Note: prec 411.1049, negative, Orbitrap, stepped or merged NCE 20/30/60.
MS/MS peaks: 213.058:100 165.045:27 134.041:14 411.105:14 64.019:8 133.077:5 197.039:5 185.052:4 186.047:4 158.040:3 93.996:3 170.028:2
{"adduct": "[M-H]-", "neutral_mass": "412.1118", "precursor_ion": "C19H16FN6O2S-", "fragments": "213.058 C11H6FN4-, 197.039 C8H9N2O2S-", "formula": "C19H17FN6O2S", "smiles": "CNS(=O)(=O)c1ccc(CNc2ccc3nnc(-c4ccccc4F)n3n2)cc1"}
